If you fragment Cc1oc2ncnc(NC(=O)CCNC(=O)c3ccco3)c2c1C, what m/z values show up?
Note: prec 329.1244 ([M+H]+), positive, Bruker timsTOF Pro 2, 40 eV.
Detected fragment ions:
#MZ | Int. | Annotation
218.093 | 21.1 | C11H12N3O2+
200.082 | 13.2 | C11H10N3O+
176.082 | 18.9 | C9H10N3O+
165.079 | 17.6 | 
164.083 | 100.0 | C8H10N3O+
147.056 | 26.1 | C8H7N2O+
124.040 | 17.4 | C6H6NO2+
120.045 | 2.1 | C7H6NO+
112.040 | 8.7 | C5H6NO2+
95.013 | 55.5 | C5H3O2+
CCS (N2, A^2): 172.7
